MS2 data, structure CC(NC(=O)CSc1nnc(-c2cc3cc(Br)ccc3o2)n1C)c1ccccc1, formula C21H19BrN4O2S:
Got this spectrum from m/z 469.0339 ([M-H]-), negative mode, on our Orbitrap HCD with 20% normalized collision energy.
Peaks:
55.029	8
192.047	49
291.971	13
307.948	100	C11H7BrN3OS-
321.965	17	C12H9BrN3OS-
